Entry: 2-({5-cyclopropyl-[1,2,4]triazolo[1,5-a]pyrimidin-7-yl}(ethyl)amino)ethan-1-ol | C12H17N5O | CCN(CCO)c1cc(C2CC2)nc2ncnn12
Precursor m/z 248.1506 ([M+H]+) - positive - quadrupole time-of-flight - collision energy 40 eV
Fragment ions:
strong (>30%): 135.067 176.093 [C8H10N5+] 188.094 [C9H10N5+] 204.125 [C10H14N5+]
medium (5-30%): 92.050 107.060 108.056 134.072 149.082 161.082 [C8H9N4+] 163.098 164.107 177.092 189.101 202.109 [C10H12N5+] 216.125 [C11H14N5+] 220.119 [C10H14N5O+] 248.151 [C12H18N5O+]
Ion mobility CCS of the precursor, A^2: 156.8
